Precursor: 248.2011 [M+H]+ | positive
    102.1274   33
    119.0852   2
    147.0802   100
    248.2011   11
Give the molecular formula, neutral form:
C16H25NO
Assign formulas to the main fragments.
147.0802 C10H11O+; 102.1274 C6H16N+
Mass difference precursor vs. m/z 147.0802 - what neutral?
C6H15N
Equivalents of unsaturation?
5
Compound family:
Benzenoids > Tetralins
Enter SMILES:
CCCN(CCC)C1CCc2cccc(O)c2C1
Proposed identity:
8-OH-Dpat
Instrument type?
Orbitrap ID-X
Energy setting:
30% (normalized)
